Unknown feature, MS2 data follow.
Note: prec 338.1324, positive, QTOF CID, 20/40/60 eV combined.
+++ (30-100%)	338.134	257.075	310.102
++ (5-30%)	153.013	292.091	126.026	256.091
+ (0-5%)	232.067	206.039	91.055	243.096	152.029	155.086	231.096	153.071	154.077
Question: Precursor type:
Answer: [M+H]+
Question: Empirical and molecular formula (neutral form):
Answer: C19H19N3OS
Question: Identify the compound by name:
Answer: 1-cyano-N-(6-phenyl-4,5,6,7-tetrahydro-1,3-benzothiazol-2-yl)cyclobutane-1-carboxamide
Question: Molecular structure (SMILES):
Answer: N#CC1(C(=O)Nc2nc3c(s2)CC(c2ccccc2)CC3)CCC1
